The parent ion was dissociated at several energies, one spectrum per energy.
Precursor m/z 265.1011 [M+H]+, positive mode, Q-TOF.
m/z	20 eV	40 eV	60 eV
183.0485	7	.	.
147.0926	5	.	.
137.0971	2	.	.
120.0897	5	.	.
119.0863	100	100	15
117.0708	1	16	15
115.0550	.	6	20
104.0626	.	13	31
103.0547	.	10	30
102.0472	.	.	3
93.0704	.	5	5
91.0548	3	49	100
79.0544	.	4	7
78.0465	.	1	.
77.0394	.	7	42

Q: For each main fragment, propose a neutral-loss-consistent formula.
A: 119.0863 C9H11+, 117.0708 C9H9+, 104.0626 C8H8+, 103.0547 C8H7+, 77.0394 C6H5+
Q: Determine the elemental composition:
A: C13H16N2O2S
Q: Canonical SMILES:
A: Cc1cc(C)c(S(=O)(=O)n2ccc(C)n2)c(C)c1
